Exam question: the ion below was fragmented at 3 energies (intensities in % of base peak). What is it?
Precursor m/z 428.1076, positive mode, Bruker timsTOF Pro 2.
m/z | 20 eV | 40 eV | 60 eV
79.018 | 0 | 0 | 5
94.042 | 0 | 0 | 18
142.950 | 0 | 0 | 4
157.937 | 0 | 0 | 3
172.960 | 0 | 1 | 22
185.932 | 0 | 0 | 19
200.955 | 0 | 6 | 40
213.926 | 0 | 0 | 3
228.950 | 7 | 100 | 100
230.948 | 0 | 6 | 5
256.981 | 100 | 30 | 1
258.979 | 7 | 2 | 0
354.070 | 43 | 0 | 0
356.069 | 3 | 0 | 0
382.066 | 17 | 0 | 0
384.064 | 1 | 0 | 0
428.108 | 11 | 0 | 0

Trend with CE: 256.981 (C10H10BrO3+) dominant early, 228.950 (C8H6BrO3+) dominant late.
Ionized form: [M+H]+. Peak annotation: 382.066 C17H21BrNO4+, 354.070 C16H21BrNO3+, 256.981 C10H10BrO3+, 228.950 C8H6BrO3+, 200.955 C7H6BrO2+, 172.960 C6H6BrO+, 94.042 C6H6O+. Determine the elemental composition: C19H26BrNO5. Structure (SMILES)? CCOc1c(Br)cc(C(=O)NC2(C(=O)OCC)CCCCC2)cc1OC.
